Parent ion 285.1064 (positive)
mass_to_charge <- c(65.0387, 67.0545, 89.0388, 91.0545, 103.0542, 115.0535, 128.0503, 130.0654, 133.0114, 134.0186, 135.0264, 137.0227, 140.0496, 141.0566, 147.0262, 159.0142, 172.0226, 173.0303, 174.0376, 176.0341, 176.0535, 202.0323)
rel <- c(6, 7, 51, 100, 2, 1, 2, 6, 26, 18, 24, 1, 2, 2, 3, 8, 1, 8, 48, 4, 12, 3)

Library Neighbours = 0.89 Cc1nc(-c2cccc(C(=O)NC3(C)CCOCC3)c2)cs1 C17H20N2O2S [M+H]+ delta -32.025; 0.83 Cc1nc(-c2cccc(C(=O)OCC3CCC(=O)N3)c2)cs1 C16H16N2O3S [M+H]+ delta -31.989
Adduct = [M+H]+
Formula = C16H16N2OS
Precursor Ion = C16H17N2OS+
Smiles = C1=CCC(NC(=O)c2ccc(-c3csc(C)n3)cc2)C1
Instrument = Bruker timsTOF Pro 2
Collision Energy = 60 eV
Ccs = 172.3
